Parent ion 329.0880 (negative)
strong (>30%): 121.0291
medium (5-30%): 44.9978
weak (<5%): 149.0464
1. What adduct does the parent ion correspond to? [M+HCOO]-
2. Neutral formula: C13H16O7
3. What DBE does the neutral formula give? 6
4. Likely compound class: Organooxygen compounds / Carbohydrates and carbohydrate conjugates
5. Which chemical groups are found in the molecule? aldehyde; alcohol; glycoside; benzene ring
6. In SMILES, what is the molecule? c1cc(OC2OC(CO)C(O)C(O)C2O)ccc1C=O
7. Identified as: Helicide
8. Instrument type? Orbitrap ID-X
9. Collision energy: NCE 60
